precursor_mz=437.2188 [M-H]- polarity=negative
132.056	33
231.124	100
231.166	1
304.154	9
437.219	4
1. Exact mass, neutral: 438.2267
2. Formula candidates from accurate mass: C20H35FO9 (-1.0 ppm), C16H31F5N4O4 (-1.1 ppm), C24H30N4O4 (-1.4 ppm), C14H31ClF4N8O (+3.5 ppm); 55 CHNOPSFCl formulas within 5 ppm
3. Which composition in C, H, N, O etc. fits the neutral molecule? C24H30N4O4
4. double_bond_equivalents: 12
5. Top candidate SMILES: CCCC(NC(=O)Cc1ccc(OCC)c(OCC)c1)C(=O)Nc1nc2ccccc2[nH]1
6. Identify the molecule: N-(1H-1,3-BENZODIAZOL-2-YL)-2-[2-(3,4-DIETHOXYPHENYL)ACETAMIDO]PENTANAMIDE
7. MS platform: Orbitrap ID-X
8. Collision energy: NCE 30
